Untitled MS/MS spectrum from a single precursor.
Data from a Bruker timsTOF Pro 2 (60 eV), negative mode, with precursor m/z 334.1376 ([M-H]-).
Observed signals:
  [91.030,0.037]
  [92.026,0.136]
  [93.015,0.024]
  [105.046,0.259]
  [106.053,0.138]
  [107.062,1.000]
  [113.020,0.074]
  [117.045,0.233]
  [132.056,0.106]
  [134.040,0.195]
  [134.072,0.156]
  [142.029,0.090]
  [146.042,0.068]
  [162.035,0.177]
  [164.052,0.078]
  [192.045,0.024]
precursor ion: C17H18F2N3O2-
formula: C17H19F2N3O2
groups: amide, methoxy, benzene ring, pyrrolidine, imidazole, aryl fluoride
smiles: c1ccc(F)c(F)c1CCC(=O)N1CC(OC)CC1c1ncc[nH]1
